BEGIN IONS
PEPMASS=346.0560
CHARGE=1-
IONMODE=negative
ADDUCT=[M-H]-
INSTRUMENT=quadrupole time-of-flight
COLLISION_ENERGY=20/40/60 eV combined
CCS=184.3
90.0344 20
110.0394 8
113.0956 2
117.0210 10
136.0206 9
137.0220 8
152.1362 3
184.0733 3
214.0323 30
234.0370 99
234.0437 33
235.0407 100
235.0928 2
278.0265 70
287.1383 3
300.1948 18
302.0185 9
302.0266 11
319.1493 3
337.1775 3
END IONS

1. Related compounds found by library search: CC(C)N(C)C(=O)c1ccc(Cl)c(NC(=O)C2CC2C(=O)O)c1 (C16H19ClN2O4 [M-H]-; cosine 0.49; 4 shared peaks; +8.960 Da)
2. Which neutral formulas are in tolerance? C15H8F3N5O2 (+0.8 ppm), C12H9F4N5O3 (-2.5 ppm), C12H24Cl2NO2PS (-2.8 ppm), C14H13ClF3N3O2 (-4.5 ppm), C14H10FN5O5 (-9.6 ppm); 100 CHNOPSFCl formulas within 10 ppm
3. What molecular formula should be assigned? C14H13ClF3N3O2
4. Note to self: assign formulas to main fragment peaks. 234.0437 C11H9ClN3O-
5. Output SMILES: Cn1cc(C(=O)NC(CO)C(F)(F)F)c(-c2ccccc2Cl)n1
